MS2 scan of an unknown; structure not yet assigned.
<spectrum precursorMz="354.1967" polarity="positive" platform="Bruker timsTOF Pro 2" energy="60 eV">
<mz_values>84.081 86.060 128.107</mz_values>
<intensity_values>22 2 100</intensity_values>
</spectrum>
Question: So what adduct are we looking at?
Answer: [M+H]+
Question: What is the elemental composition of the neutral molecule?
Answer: C16H27N5O2S
Question: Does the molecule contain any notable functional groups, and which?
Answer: amide; tertiary amine; piperazine; morpholine
Question: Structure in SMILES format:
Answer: CCc1nsc(N2CCN(C(=O)C(C)(C)N3CCOCC3)CC2)n1
